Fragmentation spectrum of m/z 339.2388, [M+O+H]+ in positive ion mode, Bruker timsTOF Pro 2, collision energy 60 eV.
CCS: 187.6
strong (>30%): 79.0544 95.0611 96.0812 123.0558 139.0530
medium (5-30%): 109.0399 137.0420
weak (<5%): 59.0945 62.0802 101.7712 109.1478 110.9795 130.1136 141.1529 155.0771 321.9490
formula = C17H30N4O2
fragments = 123.0558 C6H7N2O+, 96.0812 C6H10N+, 95.0611 C5H7N2+
rdbe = 5
smiles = n1cc(C(=O)OC(C)(C)C)c(CNC2CCN(C)C(C)C2)n1C
